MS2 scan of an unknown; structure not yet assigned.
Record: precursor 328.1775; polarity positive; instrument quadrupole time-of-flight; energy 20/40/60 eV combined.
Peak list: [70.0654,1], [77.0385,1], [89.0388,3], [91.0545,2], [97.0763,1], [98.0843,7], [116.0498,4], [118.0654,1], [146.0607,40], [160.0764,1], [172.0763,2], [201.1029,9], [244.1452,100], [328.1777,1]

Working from [M+H]+: M = 328.1775 - 1.0073 = 327.1702 Da.
Elemental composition C17H21N5O2 (+2.1 ppm, RDBE 10), picked from 30 formulas within 10 ppm.
Interpretation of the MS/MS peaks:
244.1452 C14H18N3O+, loss of C3H4N2O
201.1029 C12H13N2O+, loss of C5H9N3O
146.0607 C9H8NO+, loss of C8H14N4O
116.0498 C8H6N+, loss of C9H16N4O2
98.0843 C5H10N2+, loss of C12H12N3O2
For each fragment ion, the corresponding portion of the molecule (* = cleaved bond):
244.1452 *C1CN(Cc2ccc(C#N)c(OC)c2)CCN1C
201.1029 *CCN(C*)Cc1ccc(C#N)c(OC)c1
146.0607 *Cc1ccc(C#N)c(OC)c1
116.0498 *Cc1ccc(C#N)c(*)c1
Spectrum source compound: c1(C)noc(C2CN(Cc3ccc(C#N)c(OC)c3)CCN2C)n1, C17H21N5O2.
